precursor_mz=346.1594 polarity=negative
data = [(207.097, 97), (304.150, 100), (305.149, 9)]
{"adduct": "[M-H]-", "candidate_formulas": "C18H25N3O2S (-0.2 ppm), C16H19F2N7 (-0.9 ppm), C15H26FN3O3S (-3.5 ppm), C11H22FN9OS (+4.2 ppm), C10H26FN5O5S (+8.1 ppm); 51 CHNOPSFCl formulas within 10 ppm", "formula": "C18H25N3O2S", "fragments": "304.150 C16H22N3OS-; 207.097 C11H15N2S-", "rdbe": "8", "smiles": "CC(=O)N1CCCC1C(=O)Nc1cccc(CN2CCSCC2)c1", "name": "1-acetyl-N-{3-[(thiomorpholin-4-yl)methyl]phenyl}pyrrolidine-2-carboxamide", "instrument": "Bruker timsTOF Pro 2", "collision_energy": "40 eV", "ccs": "193.8"}
